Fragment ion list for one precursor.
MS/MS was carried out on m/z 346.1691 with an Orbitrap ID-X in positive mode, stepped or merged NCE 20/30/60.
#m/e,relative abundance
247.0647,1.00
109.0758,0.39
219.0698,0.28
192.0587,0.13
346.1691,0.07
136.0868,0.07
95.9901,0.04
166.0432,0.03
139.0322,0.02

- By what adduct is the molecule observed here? [M+H]+
- Which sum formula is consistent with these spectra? C17H23N5OS
- Identify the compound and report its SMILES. Cc1cc(C)n(-c2cc(SCC(=O)NC3CCCCC3)ncn2)n1
